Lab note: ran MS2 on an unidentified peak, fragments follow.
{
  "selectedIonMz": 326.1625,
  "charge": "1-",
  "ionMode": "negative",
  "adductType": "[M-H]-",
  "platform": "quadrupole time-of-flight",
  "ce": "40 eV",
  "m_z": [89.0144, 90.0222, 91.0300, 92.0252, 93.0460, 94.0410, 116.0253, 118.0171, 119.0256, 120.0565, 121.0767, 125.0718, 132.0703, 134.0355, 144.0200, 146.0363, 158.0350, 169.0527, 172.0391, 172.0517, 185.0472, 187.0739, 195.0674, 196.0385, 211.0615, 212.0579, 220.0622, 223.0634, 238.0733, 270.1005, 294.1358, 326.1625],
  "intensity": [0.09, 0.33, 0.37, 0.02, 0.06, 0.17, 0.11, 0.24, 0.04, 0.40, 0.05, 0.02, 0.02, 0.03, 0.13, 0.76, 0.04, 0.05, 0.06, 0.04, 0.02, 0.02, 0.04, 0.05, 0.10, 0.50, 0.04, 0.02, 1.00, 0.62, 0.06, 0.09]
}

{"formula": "C17H21N5O2", "smiles": "COCCn1ccnc1C1N(C(=O)c2ccc(C#N)[nH]2)CC1(C)C"}
